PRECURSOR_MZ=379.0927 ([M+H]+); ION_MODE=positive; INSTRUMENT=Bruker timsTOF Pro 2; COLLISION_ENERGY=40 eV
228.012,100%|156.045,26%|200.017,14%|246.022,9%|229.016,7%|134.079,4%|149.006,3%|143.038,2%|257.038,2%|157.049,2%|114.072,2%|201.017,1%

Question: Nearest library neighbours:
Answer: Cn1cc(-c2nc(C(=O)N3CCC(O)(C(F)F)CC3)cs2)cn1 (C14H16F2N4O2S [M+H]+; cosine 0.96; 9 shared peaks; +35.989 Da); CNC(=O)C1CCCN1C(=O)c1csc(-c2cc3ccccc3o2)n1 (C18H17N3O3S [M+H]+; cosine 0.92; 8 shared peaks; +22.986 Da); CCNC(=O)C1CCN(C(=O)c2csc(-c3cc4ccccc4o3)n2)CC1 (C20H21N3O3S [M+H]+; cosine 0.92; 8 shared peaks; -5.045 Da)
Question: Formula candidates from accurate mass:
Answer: C18H16F2N2O3S (+1.2 ppm), C21H18N2OS2 (-1.7 ppm), C15H23ClN2O3S2 (+4.1 ppm), C10H16Cl2N10O2 (+5.2 ppm); 164 CHNOPSFCl formulas within 10 ppm
Question: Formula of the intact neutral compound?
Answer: C18H16F2N2O3S
Question: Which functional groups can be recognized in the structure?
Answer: amide, alcohol, benzene ring, piperidine, furan, thiazole
Question: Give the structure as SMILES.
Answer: O=C(c1csc(-c2cc3ccccc3o2)n1)N1CCC(F)(F)C(CO)C1
Question: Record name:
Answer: {1-[2-(1-benzofuran-2-yl)-1,3-thiazole-4-carbonyl]-4,4-difluoropiperidin-3-yl}methanol
